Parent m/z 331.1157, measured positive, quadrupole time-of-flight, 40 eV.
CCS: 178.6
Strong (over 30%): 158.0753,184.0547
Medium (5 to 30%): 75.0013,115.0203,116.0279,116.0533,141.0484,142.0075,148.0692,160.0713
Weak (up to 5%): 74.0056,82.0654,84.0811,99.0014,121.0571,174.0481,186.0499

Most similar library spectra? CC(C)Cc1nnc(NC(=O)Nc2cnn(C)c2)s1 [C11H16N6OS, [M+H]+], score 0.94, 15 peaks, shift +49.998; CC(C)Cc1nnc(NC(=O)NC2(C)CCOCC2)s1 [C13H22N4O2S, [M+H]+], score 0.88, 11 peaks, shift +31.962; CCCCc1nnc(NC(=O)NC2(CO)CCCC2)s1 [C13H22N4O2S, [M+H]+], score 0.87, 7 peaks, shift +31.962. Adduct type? [M+H]+. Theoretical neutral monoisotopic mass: 330.1074. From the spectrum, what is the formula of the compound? C12H16F2N6OS. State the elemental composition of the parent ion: C12H17F2N6OS+. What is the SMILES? CC(C)Cc1nnc(NC(=O)Nc2cnn(CC(F)F)c2)s1.
